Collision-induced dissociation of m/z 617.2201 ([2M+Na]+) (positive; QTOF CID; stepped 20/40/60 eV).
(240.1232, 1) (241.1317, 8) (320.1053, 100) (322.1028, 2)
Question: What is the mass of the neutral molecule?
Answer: 297.1147
Question: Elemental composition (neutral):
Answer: C13H19N3O3S
Question: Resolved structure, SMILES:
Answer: CC(C)(C)C(=O)Nc1ccc2c(c1)N(S(N)(=O)=O)CC2
